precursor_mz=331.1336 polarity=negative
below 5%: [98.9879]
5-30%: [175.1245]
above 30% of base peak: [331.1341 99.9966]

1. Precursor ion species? [M-H]-
2. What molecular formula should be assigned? C17H21ClN4O
3. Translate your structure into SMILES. c1(Cl)c[nH]c(C(=O)NCc2ccc(N3CCC(C)CC3)nc2)c1
4. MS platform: Bruker timsTOF Pro 2
5. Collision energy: 40 eV
6. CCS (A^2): 193.8
